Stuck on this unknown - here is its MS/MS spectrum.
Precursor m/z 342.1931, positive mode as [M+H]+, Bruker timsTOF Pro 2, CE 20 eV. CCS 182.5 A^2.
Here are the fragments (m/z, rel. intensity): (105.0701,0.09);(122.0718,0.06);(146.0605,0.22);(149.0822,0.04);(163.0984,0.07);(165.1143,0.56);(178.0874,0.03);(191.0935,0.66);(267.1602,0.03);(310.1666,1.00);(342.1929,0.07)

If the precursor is [M+H]+, then M = 342.1931 - 1.0073 = 341.1858 Da.
Note: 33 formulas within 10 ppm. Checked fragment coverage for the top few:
C15H24FN5O3 -1.4 ppm, 100%
C18H23N5O2 +1.9 ppm, 100%
C16H28N3O3P -2.9 ppm, 100%
C15H27N5O2S -8.0 ppm, 99%
C18H28FNO2S +9.8 ppm, 100%
Parsimony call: C18H23N5O2 (+1.9 ppm, RDBE 10) beats C15H24FN5O3, which covers the fragments equally but needs more heteroatom kinds.
Formulas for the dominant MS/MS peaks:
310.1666 C17H20N5O+, loss of methanol (CH4O)
191.0935 C9H11N4O+, loss of C9H13NO
178.0874 C10H12NO2+, loss of C8H12N4
165.1143 C8H13N4+, loss of C10H11NO2
163.0984 C8H11N4+, loss of C10H13NO2
149.0822 C7H9N4+, loss of C11H15NO2
146.0605 C9H8NO+, loss of C9H16N4O
122.0718 C6H8N3+, loss of C12H16N2O2
105.0701 C8H9+, loss of C10H15N5O2
Assign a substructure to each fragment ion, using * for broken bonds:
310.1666 *Cc1ccccc1CNC(=O)N1CCN(c2ncccn2)CC1
191.0935 *C(=O)N1CCN(c2ncccn2)CC1
178.0874 *C(=O)NCc1ccccc1COC
165.1143 *N1CCN(c2ncccn2)CC1
These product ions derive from COCc1ccccc1CNC(=O)N1CCN(c2ncccn2)CC1, molecular formula C18H23N5O2.
